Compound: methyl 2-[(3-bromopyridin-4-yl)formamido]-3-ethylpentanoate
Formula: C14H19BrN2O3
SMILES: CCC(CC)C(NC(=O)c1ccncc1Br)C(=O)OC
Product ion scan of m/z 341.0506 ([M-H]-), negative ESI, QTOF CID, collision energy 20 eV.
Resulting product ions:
strong (>30%): 78.919 [Br-] 169.074 [C8H11NO3-] 184.099 [C9H14NO3-] 309.025 [C13H14BrN2O2-] 341.051 [C14H18BrN2O3-]
medium (5-30%): 140.034 194.955 [C7H4BrN2-] 265.036
weak (<5%): 194.962 265.046
Ion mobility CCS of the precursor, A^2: 170.3
